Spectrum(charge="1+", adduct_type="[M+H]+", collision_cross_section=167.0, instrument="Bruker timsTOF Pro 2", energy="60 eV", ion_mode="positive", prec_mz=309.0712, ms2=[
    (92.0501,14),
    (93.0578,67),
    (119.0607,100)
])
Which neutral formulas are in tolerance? C14H10F6O (+1.1 ppm), C14H13FN2O3S (+2.7 ppm), C11H17FN2O3S2 (-8.2 ppm), C14H16ClF3S (+8.4 ppm); 77 CHNOPSFCl formulas within 10 ppm. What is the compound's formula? C14H13FN2O3S. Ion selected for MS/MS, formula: C14H14FN2O3S+. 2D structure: COc1cc(S(=O)(=O)N2CCc3cnccc32)ccc1F.
